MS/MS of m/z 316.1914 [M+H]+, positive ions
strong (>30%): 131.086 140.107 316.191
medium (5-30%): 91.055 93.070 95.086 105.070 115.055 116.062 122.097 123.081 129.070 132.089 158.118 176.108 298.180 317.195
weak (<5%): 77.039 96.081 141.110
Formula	C19H25NO3
Fragments	298.180 C19H24NO2+, 158.118 C8H16NO2+, 140.107 C8H14NO+, 131.086 C10H11+, 123.081 C8H11O+, 116.062 C9H8+, 93.070 C7H9+, 91.055 C7H7+
Diagnostic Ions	91.055 = benzyl/tropylium
Rdbe	8
Smiles	O=C(Cc1ccc2c(c1)CCC2)NC1CC(O)C12CCOCC2
Instrument	Bruker timsTOF Pro 2
Collision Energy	20/40/60 eV combined
Ccs	176.5
